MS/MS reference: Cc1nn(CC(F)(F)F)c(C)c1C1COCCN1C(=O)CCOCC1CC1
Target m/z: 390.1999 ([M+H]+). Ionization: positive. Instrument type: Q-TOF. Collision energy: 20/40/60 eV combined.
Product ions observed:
[
116.0709 [999] <C5H10NO2+>
170.1182 [949] <C9H16NO2+>
390.2003 [739] <C18H27F3N3O3+>
86.0600 [579] <C4H8NO+>
212.1288 [554] <C11H18NO3+>
98.0601 [516] <C5H8NO+>
221.0902 [486] <C9H12F3N2O+>
158.0820 [253] <C7H12NO3+>
336.1533 [245] <C14H21F3N3O3+>
275.1373 [211]
191.0798 [75] <C8H10F3N2+>
124.0368 [63]
264.1321 [56] <C11H17F3N3O+>
152.1075 [51] <C9H14NO+>
72.0445 [47] <C3H6NO+>
205.0949 [44] <C9H12F3N2+>
]
Collision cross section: 186.6
